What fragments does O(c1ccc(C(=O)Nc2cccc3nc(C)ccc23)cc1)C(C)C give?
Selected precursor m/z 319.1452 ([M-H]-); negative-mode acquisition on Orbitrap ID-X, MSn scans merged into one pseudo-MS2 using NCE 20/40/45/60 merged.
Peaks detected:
large, over 30% | 275.0826
medium, 5 to 30% | 232.0767, 246.0798, 247.0876, 259.0512, 319.1451
small, up to 5% | 41.9983, 92.0267, 218.0850, 273.0670, 274.0748, 276.0904
